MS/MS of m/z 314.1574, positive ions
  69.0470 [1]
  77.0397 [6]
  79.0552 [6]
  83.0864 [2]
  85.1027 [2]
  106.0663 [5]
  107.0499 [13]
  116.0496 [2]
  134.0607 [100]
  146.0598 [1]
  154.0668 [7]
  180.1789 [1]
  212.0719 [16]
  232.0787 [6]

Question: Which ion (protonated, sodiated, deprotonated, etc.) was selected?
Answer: [M+H]+
Question: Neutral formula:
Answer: C16H21F2NO3
Question: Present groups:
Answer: amide; benzene ring
Question: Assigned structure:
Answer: c1(OC(F)F)cccc(C)c1NC(=O)COC1CCCCC1
Question: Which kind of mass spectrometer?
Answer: Bruker timsTOF Pro 2
Question: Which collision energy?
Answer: stepped 20/40/60 eV
Question: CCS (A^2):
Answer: 254.8
